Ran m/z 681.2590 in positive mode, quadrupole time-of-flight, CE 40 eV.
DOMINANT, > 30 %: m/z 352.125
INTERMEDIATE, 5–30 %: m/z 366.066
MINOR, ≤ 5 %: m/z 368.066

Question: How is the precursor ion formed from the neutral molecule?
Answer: [2M+Na]+
Question: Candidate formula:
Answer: C15H18F3N3O2
